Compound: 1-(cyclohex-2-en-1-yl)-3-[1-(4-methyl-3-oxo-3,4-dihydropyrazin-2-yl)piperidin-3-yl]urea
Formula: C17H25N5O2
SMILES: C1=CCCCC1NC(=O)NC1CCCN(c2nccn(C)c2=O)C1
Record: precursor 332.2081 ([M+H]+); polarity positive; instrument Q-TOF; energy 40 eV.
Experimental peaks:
81.0697 66
126.0664 21
138.0666 125
163.0846 21
164.0825 367
192.1137 999
235.1193 286
CCS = 182.1
